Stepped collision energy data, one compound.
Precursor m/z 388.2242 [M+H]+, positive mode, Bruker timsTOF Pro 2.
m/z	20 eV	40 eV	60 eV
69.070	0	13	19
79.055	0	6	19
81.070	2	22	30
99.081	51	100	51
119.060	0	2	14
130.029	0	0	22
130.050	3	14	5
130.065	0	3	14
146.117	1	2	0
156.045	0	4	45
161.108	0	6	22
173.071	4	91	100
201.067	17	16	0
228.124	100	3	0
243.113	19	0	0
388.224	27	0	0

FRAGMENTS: 243.113 C14H15N2O2+, 201.067 C11H9N2O2+, 173.071 C10H9N2O+, 161.108 C10H13N2+, 156.045 C10H6NO+, 130.029 C8H4NO+, 119.060 C7H7N2+, 99.081 C6H11O+
FORMULA: C21H29N3O4
SMILES: CON(CC1CCOCC1)C(=O)CCc1nc(-c2ccc(C(C)C)cc2)no1
